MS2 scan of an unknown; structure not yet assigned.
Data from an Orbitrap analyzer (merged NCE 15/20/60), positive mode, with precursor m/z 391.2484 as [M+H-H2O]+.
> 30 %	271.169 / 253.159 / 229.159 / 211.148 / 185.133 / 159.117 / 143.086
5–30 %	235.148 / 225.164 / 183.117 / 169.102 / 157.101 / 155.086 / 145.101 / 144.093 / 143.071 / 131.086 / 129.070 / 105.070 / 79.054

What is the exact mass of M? 408.2512
Determine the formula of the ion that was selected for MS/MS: C23H35O5+
Major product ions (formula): 271.169 C18H23O2+, 229.159 C16H21O+, 211.148 C16H19+, 185.133 C14H17+, 159.117 C12H15+
What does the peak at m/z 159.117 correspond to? C12H15+
Which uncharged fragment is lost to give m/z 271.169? C5H12O3
Based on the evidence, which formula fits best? C23H36O6
DBE: 6
Class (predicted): Medium-chain hydroxy acids and derivatives
Natural-product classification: Polyketides > Cyclic polyketides
Detected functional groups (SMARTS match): carboxylic acid; ester; alcohol
Suggested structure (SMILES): CCC(C)C(=O)OC1CCC=C2C=CC(C)C(CCC(O)CC(O)CC(=O)O)C21
Proposed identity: Mevinic acid
What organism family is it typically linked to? Trichocomaceae
